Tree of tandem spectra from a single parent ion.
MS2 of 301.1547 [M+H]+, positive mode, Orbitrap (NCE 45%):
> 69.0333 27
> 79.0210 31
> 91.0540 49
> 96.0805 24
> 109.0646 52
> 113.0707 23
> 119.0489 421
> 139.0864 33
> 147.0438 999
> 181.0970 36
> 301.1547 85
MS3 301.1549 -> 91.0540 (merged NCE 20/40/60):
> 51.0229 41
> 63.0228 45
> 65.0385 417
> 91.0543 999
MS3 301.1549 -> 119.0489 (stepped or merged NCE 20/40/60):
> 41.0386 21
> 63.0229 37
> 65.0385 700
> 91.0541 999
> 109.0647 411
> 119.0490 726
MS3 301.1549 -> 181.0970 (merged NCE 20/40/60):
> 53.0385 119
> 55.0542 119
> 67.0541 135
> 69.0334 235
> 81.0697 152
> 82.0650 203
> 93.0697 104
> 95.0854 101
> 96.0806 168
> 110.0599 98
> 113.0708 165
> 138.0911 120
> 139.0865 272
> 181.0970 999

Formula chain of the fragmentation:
C17H21N2O3+ -(C10H14N2O3)-> C7H7+
C17H21N2O3+ -(C9H14N2O2)-> C8H7O+
C17H21N2O3+ -(C8H8O)-> C9H13N2O2+
1. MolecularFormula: C17H20N2O3
2. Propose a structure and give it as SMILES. O=C1CC2(CCN(C(=O)c3ccc4c(c3)COC4)CC2)CN1
